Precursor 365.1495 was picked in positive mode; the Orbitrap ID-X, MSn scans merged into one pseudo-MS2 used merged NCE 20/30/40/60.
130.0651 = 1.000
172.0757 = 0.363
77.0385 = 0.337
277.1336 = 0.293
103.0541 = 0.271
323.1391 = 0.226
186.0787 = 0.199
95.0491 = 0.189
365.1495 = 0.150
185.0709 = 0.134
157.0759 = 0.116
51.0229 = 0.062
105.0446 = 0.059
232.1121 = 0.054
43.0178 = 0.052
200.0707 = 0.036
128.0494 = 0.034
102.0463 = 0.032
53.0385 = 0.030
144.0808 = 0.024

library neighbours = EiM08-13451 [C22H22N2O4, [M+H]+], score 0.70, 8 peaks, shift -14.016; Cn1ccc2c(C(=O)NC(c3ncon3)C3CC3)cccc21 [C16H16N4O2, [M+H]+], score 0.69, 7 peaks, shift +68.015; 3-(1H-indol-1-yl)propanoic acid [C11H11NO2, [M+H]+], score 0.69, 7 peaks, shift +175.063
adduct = [M+H]+
formula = C21H20N2O4
fragments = 277.1336 C18H17N2O+; 172.0757 C11H10NO+; 130.0651 C9H8N+; 103.0541 C8H7+; 77.0385 C6H5+
diagnostic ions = 130.0651 = indolylmethyl (quinolinium); 77.0385 = phenyl
class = Carboxylic acids and derivatives / Amino acids, peptides, and analogues
groups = carboxylic acid, amide, ketone, benzene ring, indole
name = EiM08-11072
smiles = CC(=O)c1cn(CC(=O)NC(Cc2ccccc2)C(=O)O)c2ccccc12
